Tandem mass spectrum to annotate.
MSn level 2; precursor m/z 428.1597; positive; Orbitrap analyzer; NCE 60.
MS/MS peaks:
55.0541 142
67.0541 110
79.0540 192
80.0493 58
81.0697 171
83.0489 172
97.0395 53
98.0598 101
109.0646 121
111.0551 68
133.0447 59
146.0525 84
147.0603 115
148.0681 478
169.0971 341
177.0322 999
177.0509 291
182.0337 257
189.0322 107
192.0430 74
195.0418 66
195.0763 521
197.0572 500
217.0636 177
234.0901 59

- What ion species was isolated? [M+H]+
- Proposed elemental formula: C20H21F4N3O3
- Structure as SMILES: O=C(NCC1(c2cc(F)cc(C(F)(F)F)c2)CC1)Nc1cc(C2CCOCC2)on1
